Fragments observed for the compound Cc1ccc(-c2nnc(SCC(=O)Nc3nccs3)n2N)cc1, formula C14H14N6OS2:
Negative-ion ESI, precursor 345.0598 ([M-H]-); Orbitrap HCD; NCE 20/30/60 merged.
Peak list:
mz,intensity,formula
41.9981,37,CNO-
56.9799,43,C2HS-
57.9752,190,CNS-
99.0017,91,C3H3N2S-
158.0718,29,C9H8N3-
161.0298,28,
189.0359,127,
190.0437,118,C9H8N3S-
199.0619,98,
202.0437,22,C10H8N3S-
205.0546,82,C9H9N4S-
245.0494,999,C11H9N4OS-
345.0592,57,C14H13N6OS2-
